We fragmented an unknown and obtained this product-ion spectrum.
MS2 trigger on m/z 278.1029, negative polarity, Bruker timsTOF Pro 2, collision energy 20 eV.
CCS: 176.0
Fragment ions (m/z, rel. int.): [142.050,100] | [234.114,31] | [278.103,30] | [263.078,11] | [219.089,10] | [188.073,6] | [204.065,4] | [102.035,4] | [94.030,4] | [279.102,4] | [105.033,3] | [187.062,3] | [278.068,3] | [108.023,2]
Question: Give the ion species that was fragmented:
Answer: [M-H]-
Question: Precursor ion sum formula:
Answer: C14H16NO5-
Question: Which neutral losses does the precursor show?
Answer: CH3 (a methyl radical) to 263.078, CO2 (carbon dioxide) to 234.114
Question: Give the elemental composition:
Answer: C14H17NO5
Question: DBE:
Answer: 7
Question: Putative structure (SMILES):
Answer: COc1cccc(CNC(=O)C2CC2C(=O)O)c1OC
